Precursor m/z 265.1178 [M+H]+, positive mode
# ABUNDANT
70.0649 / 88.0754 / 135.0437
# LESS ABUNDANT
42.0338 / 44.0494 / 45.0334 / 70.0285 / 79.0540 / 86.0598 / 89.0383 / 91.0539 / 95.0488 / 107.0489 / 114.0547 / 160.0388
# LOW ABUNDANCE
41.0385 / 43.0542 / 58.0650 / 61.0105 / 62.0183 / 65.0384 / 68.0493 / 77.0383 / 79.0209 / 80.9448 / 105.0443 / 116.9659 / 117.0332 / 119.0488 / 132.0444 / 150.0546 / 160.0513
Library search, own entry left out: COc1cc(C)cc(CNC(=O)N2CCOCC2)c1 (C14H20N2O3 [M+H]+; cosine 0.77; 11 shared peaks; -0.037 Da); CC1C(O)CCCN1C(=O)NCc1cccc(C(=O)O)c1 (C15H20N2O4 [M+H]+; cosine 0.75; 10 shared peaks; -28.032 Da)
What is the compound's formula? C13H16N2O4
Formula, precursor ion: C13H17N2O4+
Anyone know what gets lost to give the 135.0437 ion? C5H10N2O2
Equivalents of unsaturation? 7
Candidate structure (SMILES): O=C(O)c1cccc(CNC(=O)N2CCOCC2)c1
Instrument: Orbitrap ID-X
Energy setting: NCE 60%
